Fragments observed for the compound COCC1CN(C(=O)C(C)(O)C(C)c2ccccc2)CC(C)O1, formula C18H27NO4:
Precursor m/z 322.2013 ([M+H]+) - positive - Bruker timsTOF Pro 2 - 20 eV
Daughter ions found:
+++, 30-100%: m/z 322.2017 [C18H28NO4+] 172.0976 [C8H14NO3+] 149.0971 [C10H13O+] 146.1184 [C7H16NO2+] 128.0714 [C6H10NO2+]
++, 5-30%: m/z 304.1913 [C18H26NO3+] 159.0814 [C11H11O+] 144.1028 [C7H14NO2+] 140.0714 [C7H10NO2+] 130.0871 [C6H12NO2+]
+, 0-5%: m/z 272.1658 [C17H22NO2+] 154.0874 [C8H12NO2+] 116.0712 [C5H10NO2+] 114.0922 [C6H12NO+] 112.0766 [C6H10NO+] 98.0610 [C5H8NO+]
CCS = 175.2
